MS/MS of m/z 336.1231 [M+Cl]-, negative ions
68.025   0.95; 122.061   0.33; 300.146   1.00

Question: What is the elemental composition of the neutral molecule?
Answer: C15H19N5O2
Question: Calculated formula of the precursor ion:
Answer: C15H19ClN5O2-
Question: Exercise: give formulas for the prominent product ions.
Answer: 300.146 C15H18N5O2-; 122.061 C7H8NO-; 68.025 C2H2N3-
Question: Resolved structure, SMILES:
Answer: COc1cccc(NC(=O)N2CCCC2Cn2cncn2)c1
Question: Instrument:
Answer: Orbitrap ID-X
Question: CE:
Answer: stepped or merged NCE 15/20/60
